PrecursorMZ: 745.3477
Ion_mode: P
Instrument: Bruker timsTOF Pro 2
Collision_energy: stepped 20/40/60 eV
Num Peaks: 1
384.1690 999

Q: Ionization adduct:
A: [2M+Na]+
Q: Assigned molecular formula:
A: C22H23N3O2
